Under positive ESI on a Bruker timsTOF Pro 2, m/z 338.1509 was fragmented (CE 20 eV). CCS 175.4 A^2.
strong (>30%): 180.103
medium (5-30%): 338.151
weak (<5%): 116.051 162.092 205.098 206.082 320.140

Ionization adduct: [M+H]+. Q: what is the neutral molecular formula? C19H19N3O3. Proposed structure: N#Cc1cccc(CNC(=O)N2CCOC(c3cccc(O)c3)C2)c1.
